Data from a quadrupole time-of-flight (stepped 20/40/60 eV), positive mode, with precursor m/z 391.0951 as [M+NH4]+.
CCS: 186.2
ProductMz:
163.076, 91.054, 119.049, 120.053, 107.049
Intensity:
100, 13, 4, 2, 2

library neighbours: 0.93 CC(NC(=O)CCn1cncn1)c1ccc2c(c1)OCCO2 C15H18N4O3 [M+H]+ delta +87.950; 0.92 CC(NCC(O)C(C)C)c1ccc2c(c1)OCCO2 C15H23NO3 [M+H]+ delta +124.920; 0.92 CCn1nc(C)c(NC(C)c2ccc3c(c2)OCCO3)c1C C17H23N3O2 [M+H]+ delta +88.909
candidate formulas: C13H22Cl2FN3S2 (-0.9 ppm), C16H14F3NO4S (+4.6 ppm), C9H15ClF2N7O3P (-4.8 ppm), C8H18F3N3O6S2 (+6.3 ppm), C7H16Cl2F3N7O3 (-8.3 ppm); 144 CHNOPSFCl formulas within 10 ppm
formula: C16H14F3NO4S
fragments: 163.076 C10H11O2+; 119.049 C8H7O+; 91.054 C7H7+
diagnostic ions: 91.054 = benzyl/tropylium
smiles: CC(NS(=O)(=O)c1ccc(F)c(F)c1F)c1ccc2c(c1)OCCO2
